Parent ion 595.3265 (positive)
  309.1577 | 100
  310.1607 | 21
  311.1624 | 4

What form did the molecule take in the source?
[2M+Na]+
How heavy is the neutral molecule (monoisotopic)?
286.1681
Formula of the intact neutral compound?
C17H22N2O2
Best-matching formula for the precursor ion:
C34H44N4NaO4+
Annotate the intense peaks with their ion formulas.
309.1577 C17H22N2NaO2+
Which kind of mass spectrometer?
Bruker timsTOF Pro 2
Which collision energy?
20 eV
CCS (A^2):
259.9
